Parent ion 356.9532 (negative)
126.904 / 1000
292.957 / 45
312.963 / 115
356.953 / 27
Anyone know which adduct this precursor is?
[M-H]-
Monoisotopic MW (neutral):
357.9615
What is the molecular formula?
C12H8FIN2O2
Which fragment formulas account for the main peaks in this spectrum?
312.963 C11H7FIN2-, 292.957 C11H6IN2-, 126.904 I-
Proposed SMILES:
O=C(O)c1ccncc1Nc1ccc(I)cc1F
Instrument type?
Orbitrap ID-X, MSn scans merged into one pseudo-MS2
Energy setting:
stepped or merged NCE 20/30/40/60
